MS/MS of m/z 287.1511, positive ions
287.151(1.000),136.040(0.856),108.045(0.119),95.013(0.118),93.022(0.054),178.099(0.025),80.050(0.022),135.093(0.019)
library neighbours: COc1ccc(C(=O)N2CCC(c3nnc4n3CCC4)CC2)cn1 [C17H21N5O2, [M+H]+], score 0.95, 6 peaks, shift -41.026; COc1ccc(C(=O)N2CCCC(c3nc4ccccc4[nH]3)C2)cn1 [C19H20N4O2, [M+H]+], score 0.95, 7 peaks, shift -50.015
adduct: [M+H]+
neutral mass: 286.1430
formula: C15H18N4O2
smiles: COc1ccc(C(=O)N2CCCC(c3ncc[nH]3)C2)cn1
instrument: Bruker timsTOF Pro 2
collision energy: 20/40/60 eV combined
ccs: 167.8
